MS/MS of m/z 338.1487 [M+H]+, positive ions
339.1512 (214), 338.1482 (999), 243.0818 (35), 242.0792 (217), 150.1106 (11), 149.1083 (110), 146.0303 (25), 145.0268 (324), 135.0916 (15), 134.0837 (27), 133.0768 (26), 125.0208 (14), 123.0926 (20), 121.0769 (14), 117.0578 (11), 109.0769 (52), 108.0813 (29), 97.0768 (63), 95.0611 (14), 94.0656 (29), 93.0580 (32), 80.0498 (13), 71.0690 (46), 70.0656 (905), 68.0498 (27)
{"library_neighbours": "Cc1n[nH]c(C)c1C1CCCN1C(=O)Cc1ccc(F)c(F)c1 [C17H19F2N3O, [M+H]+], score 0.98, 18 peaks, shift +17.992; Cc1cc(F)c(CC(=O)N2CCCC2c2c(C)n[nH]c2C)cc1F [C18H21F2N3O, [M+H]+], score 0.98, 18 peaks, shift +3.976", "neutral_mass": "337.1402", "formula": "C17H18F3N3O", "fragments": "242.0792 C12H11F3NO+, 145.0268 C7H4F3+, 97.0768 C5H9N2+, 70.0656 C4H8N+", "smiles": "C1CC(c2c(C)n[nH]c2C)N(C(=O)Cc2cc(F)c(F)cc2F)C1", "instrument": "Bruker timsTOF Pro 2", "collision_energy": "20/40/60 eV combined", "ccs": "175.3"}
